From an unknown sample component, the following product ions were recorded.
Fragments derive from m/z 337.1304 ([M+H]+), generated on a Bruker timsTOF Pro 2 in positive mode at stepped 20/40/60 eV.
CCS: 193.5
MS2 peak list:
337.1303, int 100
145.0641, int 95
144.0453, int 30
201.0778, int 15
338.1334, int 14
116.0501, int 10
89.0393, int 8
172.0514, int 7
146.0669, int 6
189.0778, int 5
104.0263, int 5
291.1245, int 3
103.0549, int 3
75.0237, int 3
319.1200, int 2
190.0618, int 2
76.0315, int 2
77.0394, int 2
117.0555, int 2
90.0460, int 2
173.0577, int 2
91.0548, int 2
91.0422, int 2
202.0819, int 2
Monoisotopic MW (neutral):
336.1222
Q: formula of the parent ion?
C18H17N4O3+
What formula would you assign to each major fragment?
201.0778 C10H9N4O+; 189.0778 C9H9N4O+; 172.0514 C9H6N3O+; 144.0453 C9H6NO+; 116.0501 C8H6N+; 89.0393 C7H5+
Any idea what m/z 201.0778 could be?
C10H9N4O+
Fragment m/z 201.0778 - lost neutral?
C8H8O2
Informative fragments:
77.0394 = phenyl
Identify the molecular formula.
C18H16N4O3
Rings/DBs:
13
What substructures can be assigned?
carboxylic acid; amide; benzene ring
Q: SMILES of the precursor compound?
O=C(NCC(C(=O)O)c1ccccc1)c1ccc(-n2ccnn2)cc1
